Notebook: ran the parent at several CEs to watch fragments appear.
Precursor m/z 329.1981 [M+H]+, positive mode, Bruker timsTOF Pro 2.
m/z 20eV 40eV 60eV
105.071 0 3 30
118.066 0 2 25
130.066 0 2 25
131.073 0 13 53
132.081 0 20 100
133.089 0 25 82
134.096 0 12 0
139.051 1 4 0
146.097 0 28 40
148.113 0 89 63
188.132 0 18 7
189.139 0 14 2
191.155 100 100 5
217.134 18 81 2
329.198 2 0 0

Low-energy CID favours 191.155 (C12H19N2+), whereas high-energy CID favours 132.081 (C9H10N+).
Identify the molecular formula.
C18H24N4O2
Structure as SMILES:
Cc1cc(CNC(=O)N2CCN(c3cccc(C)c3C)CC2)no1
Which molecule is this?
4-(2,3-dimethylphenyl)-N-[(5-methyl-1,2-oxazol-3-yl)methyl]piperazine-1-carboxamide
